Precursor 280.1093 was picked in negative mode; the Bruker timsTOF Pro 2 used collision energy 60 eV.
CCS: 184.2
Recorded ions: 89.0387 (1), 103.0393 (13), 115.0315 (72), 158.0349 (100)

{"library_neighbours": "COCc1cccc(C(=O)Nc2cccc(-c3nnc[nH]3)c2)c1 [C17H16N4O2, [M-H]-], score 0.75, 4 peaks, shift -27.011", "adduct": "[M-H]-", "neutral_mass": "281.1164", "formula": "C16H15N3O2", "fragments": "158.0349 C8H4N3O-, 115.0315 C7H3N2-", "groups": "amide, methoxy, benzene ring, pyrazole", "smiles": "COCc1ccc(C(=O)Nc2cccc3cn[nH]c23)cc1", "name": "N-(1H-indazol-7-yl)-4-(methoxymethyl)benzamide"}
